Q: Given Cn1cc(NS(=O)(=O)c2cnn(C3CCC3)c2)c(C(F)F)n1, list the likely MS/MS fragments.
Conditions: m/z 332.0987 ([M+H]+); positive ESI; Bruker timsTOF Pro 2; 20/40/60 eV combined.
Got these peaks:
99.0360 | 0.10
140.0624 | 0.09
146.0614 | 0.12
147.0640 | 0.10
160.0687 | 0.35
174.0779 | 0.98
194.0843 | 0.82
201.1078 | 0.28
228.1252 | 0.11
258.0464 | 0.25 [C8H9FN5O2S+]
278.0525 | 0.26 [C8H10F2N5O2S+]
332.0997 | 1.00 [C12H16F2N5O2S+]
Ion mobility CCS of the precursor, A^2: 170.9
